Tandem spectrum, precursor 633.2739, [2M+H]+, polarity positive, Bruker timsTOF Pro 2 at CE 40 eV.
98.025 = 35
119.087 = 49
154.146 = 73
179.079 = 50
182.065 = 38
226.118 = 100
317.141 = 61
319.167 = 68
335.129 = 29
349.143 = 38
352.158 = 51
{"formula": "C16H17FN4O2", "fragments": "317.141 C16H18FN4O2+", "smiles": "Cc1cc(C(=O)N2CCN(c3ncccc3F)CC2)cc(O)n1"}
